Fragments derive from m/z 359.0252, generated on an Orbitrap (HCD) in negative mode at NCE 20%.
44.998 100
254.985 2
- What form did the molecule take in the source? [M+HCOO]-
- Predicted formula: C12H15BrN2O3
- 2D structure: CCC1(O)CN(C(=O)Cn2cc(Br)ccc2=O)C1
